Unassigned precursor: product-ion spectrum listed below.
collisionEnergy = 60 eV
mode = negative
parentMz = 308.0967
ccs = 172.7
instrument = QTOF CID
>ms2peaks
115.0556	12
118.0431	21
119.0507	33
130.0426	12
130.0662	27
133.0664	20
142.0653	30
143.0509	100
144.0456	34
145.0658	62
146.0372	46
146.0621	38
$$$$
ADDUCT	[M-H]-
FORMULA	C15H19NO4S
GROUPS	carboxylic acid; amide; methoxy; thioether; benzene ring
SMILES	c1cccc(CCC(=O)NC2(C(=O)O)CCSC2)c1OC
